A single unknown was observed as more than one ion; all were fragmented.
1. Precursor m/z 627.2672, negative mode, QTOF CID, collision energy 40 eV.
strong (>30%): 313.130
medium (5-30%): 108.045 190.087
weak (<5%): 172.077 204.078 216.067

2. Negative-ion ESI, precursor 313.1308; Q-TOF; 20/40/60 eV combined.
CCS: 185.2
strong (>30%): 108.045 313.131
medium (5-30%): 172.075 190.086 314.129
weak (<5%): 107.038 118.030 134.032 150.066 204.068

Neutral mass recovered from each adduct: 314.1372 from 627.2672 as [2M-H]-; 314.1381 from 313.1308 as [M-H]-.
Formula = C16H18N4O3
Fragments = from the [M-H]- precursor, 190.086 C11H12NO2-; 172.075 C11H10NO-; 108.045 C6H6NO-
Smiles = Cn1cc(N2CC(C(=O)Nc3ccccc3O)CCC2=O)cn1
